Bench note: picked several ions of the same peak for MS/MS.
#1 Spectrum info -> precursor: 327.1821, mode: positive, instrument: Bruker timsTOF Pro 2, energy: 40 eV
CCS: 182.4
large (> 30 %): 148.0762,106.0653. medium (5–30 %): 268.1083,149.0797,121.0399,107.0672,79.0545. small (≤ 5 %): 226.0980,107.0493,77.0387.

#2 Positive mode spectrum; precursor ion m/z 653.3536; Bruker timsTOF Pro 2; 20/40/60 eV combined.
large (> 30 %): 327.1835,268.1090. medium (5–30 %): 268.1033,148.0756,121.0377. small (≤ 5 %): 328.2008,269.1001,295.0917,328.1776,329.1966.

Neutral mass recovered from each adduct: 326.1748 from 327.1821 as [M+H]+; 326.1732 from 653.3536 as [2M+H]+.
Formula	C18H22N4O2
Fragments	from the [M+H]+ precursor, 268.1083 C15H14N3O2+, 148.0762 C9H10NO+, 121.0399 C6H5N2O+, 106.0653 C7H8N+, 79.0545 C6H7+
Smiles	CCCNC(=O)c1ccc(NCc2cccc(NC(C)=O)c2)nc1
